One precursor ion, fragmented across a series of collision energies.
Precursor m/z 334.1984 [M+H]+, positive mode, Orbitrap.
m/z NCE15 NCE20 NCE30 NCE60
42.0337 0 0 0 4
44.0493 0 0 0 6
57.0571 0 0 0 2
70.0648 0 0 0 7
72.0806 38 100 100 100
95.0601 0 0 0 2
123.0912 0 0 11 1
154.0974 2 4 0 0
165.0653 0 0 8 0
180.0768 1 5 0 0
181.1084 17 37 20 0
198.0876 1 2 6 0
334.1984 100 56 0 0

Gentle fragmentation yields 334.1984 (C15H24N7O2+) as the main ion, while stronger fragmentation makes 72.0806 (C4H10N+) the main ion.
Q: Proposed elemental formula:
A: C15H23N7O2
Q: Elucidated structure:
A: Cc1nc(C2CCN(C(=O)Nc3cnn(CCN(C)C)c3)C2)no1
